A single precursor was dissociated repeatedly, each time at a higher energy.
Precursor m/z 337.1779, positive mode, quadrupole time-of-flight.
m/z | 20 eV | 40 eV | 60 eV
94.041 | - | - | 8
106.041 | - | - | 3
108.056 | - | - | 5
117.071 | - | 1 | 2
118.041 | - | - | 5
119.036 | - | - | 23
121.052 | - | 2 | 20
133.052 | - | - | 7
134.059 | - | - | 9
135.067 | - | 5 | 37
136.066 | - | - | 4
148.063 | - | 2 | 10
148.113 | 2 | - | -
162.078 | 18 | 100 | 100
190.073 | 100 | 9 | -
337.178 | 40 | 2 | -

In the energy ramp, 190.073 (C8H8N5O+) starts as the base peak and 162.078 (C7H8N5+) ends as it.
Fragmented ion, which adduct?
[M+H]+
Exercise: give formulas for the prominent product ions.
190.073 C8H8N5O+, 162.078 C7H8N5+, 148.063 C6H6N5+, 121.052 C5H5N4+, 119.036 C5H3N4+
Formula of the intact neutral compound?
C18H20N6O
What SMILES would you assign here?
CN(CC(=O)N(C)C1Cc2ccccc2C1)c1ncnc2nc[nH]c12
